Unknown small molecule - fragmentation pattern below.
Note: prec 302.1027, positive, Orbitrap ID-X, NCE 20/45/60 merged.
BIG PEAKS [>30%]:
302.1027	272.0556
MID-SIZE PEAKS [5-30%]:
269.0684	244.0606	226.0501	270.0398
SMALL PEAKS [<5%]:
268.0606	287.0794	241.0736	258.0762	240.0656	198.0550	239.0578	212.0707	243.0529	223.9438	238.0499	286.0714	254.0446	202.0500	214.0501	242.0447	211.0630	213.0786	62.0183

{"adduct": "[M+H]+", "formula": "C16H15NO5", "smiles": "COc1cc2c(c(O)c1OC)c(=O)c1cccc(O)c1n2C", "name": "1,5-dihydroxy-2,3-dimethoxy-10-methyl-9-acridone", "main_genus": "Glycosmis"}
